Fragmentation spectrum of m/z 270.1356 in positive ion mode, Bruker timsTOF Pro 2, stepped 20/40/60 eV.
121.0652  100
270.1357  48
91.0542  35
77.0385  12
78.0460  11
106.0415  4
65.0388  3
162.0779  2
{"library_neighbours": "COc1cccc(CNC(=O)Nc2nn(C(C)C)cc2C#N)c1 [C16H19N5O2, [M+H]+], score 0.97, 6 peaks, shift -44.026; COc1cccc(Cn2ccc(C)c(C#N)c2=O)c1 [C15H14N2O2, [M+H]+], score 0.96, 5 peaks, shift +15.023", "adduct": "[M+H]+", "neutral_mass": "269.1277", "candidate_formulas": "C6H17ClFN9 (+1.4 ppm), C11H16FN5O2 (-1.8 ppm), C14H15N5O (+2.5 ppm), C10H20FNO6 (+3.2 ppm), C9H15F4N5 (+7.3 ppm); 15 CHNOPSFCl formulas within 10 ppm", "formula": "C14H15N5O", "fragments": "121.0652 C8H9O+, 91.0542 C7H7+, 78.0460 C6H6+, 77.0385 C6H5+, 65.0388 C5H5+", "diagnostic_ions": "91.0542 = benzyl/tropylium, 77.0385 = phenyl", "groups": "methoxy, benzene ring, pyrazole, pyrimidine", "name": "N-[(3-methoxyphenyl)methyl]-1-methyl-1H-pyrazolo[3,4-d]pyrimidin-4-amine", "smiles": "COc1cccc(CNc2ncnc3c2cnn3C)c1"}
